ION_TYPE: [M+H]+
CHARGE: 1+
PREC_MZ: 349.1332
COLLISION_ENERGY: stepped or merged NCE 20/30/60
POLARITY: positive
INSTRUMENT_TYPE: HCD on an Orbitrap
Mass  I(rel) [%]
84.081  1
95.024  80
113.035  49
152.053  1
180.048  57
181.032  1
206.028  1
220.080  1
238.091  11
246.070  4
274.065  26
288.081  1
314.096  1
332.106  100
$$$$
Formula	C16H20N4O3S
Smiles	CC1(C)Cc2c(sc(NC(=O)c3ccn[nH]3)c2C(N)=O)C(C)(C)O1
